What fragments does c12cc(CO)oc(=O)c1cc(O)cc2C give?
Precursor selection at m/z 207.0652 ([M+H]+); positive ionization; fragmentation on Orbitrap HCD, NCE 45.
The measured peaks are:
161.0596:100[C10H9O2+] 207.0653:38[C11H11O4+] 55.0177:31 105.0696:20 83.0125:18 151.0388:17 133.0646:14[C9H9O+] 137.0596:14 135.0440:12[C8H7O2+] 163.0388:12[C9H7O3+] 151.0753:11 109.0646:11
